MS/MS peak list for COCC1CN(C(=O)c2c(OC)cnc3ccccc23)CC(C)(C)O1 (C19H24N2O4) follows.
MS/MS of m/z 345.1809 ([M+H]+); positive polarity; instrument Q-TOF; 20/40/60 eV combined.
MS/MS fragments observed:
INTENSE (> 30 %)	345.182 [C19H25N2O4+], 160.076 [C10H10NO+]
MODERATE (5–30 %)	117.058 [C8H7N+], 145.053 [C9H7NO+], 186.056 [C11H8NO2+], 158.061 [C10H8NO+], 143.037 [C9H5NO+]
FAINT (≤ 5 %)	144.044 [C9H6NO+]
